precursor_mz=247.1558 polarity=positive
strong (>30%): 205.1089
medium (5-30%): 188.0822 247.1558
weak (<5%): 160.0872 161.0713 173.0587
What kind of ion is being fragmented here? [M+H]+. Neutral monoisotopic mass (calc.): 246.1481. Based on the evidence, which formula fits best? C13H18N4O. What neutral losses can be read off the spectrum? C3H6 (propene) to 205.1089. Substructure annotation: primary amine, pyridine, pyrazole. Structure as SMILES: CC(C)Oc1cncc(-c2cnn(C)c2CN)c1. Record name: 1-{1-methyl-4-[5-(propan-2-yloxy)pyridin-3-yl]-1H-pyrazol-5-yl}methanamine. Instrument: Bruker timsTOF Pro 2. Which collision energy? 20 eV. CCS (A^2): 162.1.
